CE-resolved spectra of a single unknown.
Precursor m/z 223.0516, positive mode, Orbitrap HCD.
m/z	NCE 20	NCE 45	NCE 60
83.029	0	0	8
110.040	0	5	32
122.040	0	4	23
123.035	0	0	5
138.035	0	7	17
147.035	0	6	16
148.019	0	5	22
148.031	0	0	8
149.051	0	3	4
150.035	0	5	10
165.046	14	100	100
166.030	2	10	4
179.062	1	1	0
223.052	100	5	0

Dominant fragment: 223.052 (C10H8FN2O3+) at low energy, 165.046 (C8H6FN2O+) at high energy.
Question: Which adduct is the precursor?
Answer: [M+H]+
Question: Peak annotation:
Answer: 165.046 C8H6FN2O+; 148.019 C8H3FNO+; 147.035 C8H4FN2+
Question: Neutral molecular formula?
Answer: C10H7FN2O3
Question: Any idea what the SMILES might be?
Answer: O=C(O)Cn1cnc2ccc(F)cc2c1=O
